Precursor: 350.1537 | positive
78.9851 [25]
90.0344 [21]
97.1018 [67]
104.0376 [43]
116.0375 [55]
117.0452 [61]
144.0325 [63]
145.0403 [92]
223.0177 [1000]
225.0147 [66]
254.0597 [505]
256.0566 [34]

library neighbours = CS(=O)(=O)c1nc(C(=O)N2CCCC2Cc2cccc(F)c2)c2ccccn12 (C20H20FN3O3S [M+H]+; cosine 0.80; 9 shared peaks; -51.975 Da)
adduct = [M+H]+
candidate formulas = C9H25ClFN7O2S (+0.4 ppm), C17H23N3O3S (+1.2 ppm), C17H20FN3O4 (+7.6 ppm), C9H24FN5O6S (+9.4 ppm); 61 CHNOPSFCl formulas within 10 ppm
formula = C17H23N3O3S
fragments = 254.0597 C10H12N3O3S+, 145.0403 C8H5N2O+, 97.1018 C7H13+
smiles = C1CCC(N(C)C(=O)c2nc(S(C)(=O)=O)n3ccccc23)C(C)C1
instrument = Bruker timsTOF Pro 2
collision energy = 20/40/60 eV combined
ccs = 181.7
